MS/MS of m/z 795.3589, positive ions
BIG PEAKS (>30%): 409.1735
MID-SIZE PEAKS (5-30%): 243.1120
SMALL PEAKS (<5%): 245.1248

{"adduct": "[2M+Na]+", "neutral_mass": "386.1842", "formula": "C21H26N2O5", "fragments": "409.1735 C21H26N2NaO5+; 243.1120 C14H15N2O2+", "smiles": "COc1ccccc1OCC(=O)N1CCC(NC(=O)c2cc(C)oc2C)CC1", "name": "N-{1-[2-(2-methoxyphenoxy)acetyl]piperidin-4-yl}-2,5-dimethylfuran-3-carboxamide", "instrument": "Bruker timsTOF Pro 2", "collision_energy": "60 eV", "ccs": "275.4"}
